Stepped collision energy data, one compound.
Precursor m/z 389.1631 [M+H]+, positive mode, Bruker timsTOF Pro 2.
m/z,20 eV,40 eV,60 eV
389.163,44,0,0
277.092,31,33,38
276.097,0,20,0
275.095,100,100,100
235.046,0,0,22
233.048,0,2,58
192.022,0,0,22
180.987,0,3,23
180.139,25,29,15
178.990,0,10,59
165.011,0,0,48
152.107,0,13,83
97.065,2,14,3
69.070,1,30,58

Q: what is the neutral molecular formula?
C21H25ClN2O3
Structure, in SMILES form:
CN(CC1CCCN1C(=O)C1(C)CCC1)C(=O)c1cc2cccc(Cl)c2o1
